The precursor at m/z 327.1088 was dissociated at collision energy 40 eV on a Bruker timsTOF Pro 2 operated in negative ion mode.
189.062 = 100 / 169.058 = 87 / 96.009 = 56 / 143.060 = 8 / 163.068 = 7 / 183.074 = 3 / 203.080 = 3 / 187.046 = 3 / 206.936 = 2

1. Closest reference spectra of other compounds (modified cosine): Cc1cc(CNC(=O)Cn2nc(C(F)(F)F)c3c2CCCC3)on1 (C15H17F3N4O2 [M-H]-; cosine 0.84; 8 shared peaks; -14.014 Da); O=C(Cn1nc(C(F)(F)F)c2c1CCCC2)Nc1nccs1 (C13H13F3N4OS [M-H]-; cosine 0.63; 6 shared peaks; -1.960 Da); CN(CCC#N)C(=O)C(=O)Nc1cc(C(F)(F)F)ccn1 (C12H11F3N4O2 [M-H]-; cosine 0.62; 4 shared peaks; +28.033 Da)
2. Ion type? [M-H]-
3. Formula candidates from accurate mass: C17H17FN4S (+0.9 ppm), C14H15F3N4O2 (+4.2 ppm), C13H25FO4S2 (-5.3 ppm), C9H13F5N8 (-6.9 ppm), C11H22ClFN4O2S (+7.5 ppm); 58 CHNOPSFCl formulas within 10 ppm
4. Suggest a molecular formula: C14H15F3N4O2
5. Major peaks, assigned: 169.058 C8H7F2N2-; 163.068 C9H8FN2-; 143.060 C9H7N2-
6. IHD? 8
7. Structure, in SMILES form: C(C(=O)NCc1ccno1)n1nc(C(F)(F)F)c2c1CCCC2
